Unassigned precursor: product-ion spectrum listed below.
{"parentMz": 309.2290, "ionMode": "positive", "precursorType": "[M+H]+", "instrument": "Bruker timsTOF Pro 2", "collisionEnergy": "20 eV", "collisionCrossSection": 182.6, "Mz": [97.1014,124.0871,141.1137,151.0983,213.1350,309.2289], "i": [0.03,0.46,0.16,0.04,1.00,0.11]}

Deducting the [M+H]+ adduct from the precursor gives 309.2290 - 1.0073 = 308.2217 Da.
How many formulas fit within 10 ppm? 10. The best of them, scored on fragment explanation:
C9H28N10S -0.6 ppm, 70%
C16H28N4O2 +1.6 ppm, 100%
C14H33N2O3P -3.8 ppm, 100%
C11H29ClN8 +4.4 ppm, 61%
C9H25FN10O +6.6 ppm, 70%
Tie-break: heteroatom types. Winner C16H28N4O2 (+1.6 ppm, RDBE 5); runner-up C14H33N2O3P needs more element kinds.
So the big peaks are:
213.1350 C9H17N4O2+, loss of C7H12
151.0983 C7H11N4+, loss of C9H18O2
141.1137 C6H13N4+, loss of C10H16O2
124.0871 C6H10N3+, loss of C10H19NO2
97.1014 C7H13+, loss of C9H16N4O2
Parts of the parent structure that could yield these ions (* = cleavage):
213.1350 *OC(C)C(=O)NC(CC)c1nc(C)n[nH]1
141.1137 *NC(CC)c1nc(C)n[nH]1
124.0871 *C(CC)c1nc(C)n[nH]1
97.1014 *C1CCCCCC1
These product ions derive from CCC(NC(=O)C(C)OC1CCCCCC1)c1nc(C)n[nH]1, molecular formula C16H28N4O2.
No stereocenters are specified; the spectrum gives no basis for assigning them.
